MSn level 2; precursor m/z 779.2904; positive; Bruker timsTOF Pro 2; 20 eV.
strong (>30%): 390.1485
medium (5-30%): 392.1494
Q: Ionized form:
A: [2M+H]+
Q: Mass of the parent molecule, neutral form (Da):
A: 389.1409
Q: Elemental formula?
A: C19H23N3O4S
Q: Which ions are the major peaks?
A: 390.1485 C19H24N3O4S+
